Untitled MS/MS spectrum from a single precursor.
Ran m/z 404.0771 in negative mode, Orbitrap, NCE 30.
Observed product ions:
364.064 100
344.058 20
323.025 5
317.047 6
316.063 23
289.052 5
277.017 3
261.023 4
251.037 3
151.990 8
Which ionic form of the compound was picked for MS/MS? [M-H]-. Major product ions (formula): 364.064 C20H12ClFN3O-; 344.058 C20H11ClN3O-; 316.063 C19H11ClN3-. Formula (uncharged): C20H15ClF3N3O. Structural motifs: nitrile; urea; benzene ring; trifluoromethyl; aryl chloride. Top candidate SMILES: c12ccc(Cl)cc1C(c1ccc(C#N)cc1)(C1CC1)N(CC(F)(F)F)C(=O)N2.
